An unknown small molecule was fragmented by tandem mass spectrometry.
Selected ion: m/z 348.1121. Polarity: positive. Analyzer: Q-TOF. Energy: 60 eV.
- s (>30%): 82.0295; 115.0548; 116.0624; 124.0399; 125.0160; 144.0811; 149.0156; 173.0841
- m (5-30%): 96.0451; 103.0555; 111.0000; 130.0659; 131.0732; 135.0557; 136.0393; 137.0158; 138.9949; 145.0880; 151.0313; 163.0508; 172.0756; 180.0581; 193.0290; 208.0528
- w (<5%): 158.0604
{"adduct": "[M+H]+", "neutral_mass": "347.1037", "precursor_ion": "C17H19ClN3O3+", "fragments": "144.0811 C10H10N+; 124.0399 C6H6NO2+; 116.0624 C9H8+; 115.0548 C9H7+; 82.0295 C4H4NO+", "diagnostic_ions": "125.0160 = chlorobenzyl", "formula": "C17H18ClN3O3", "rdbe": "10", "groups": "amide; lactam; benzene ring; aryl chloride", "smiles": "Cc1nc(C(=O)NC2CC(=O)N(C)C2c2ccc(Cl)cc2)c(C)o1"}
